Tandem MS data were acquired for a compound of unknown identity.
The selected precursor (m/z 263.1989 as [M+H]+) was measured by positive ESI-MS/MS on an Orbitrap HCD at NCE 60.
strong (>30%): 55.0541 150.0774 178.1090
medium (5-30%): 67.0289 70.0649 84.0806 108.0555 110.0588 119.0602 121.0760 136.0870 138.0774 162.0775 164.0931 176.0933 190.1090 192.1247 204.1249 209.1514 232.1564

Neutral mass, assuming [M+H]+: 263.1989 - 1.0073 = 262.1916 Da.
Mass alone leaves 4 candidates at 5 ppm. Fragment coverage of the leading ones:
C10H23FN6O -0.4 ppm, 33%
C15H25F3 +3.0 ppm, 27%
C12H27ClN4 -3.1 ppm, 30%
C13H22N6 +3.9 ppm, 100%
Fragment-based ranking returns C13H22N6; error = +3.9 ppm, RDBE = 6.
Explained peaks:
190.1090 C9H12N5+, loss of C4H11N
178.1090 C8H12N5+, loss of C5H11N
150.0774 C6H8N5+, loss of C7H15N
138.0774 C5H8N5+, loss of C8H15N
108.0555 C5H6N3+, loss of C8H17N3
70.0649 C4H8N+, loss of C9H15N5; pyrrolinium (proline/pyrrolidine immonium)
55.0541 C4H7+, loss of C9H16N6
Final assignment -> Adriforant, C13H22N6, CNC1CCN(c2cc(NCC3CC3)nc(N)n2)C1
